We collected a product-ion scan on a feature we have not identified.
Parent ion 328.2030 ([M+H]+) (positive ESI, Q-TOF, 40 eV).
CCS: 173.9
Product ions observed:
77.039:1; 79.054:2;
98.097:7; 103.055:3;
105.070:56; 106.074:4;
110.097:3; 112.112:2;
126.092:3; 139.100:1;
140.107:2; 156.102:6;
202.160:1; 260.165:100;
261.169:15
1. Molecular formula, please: C19H25N3O2
2. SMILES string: C(Cc1ccccc1)OCC(=O)N1CCCCC1Cn1cccn1
3. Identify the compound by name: 2-(2-phenylethoxy)-1-{2-[(1H-pyrazol-1-yl)methyl]piperidin-1-yl}ethan-1-one
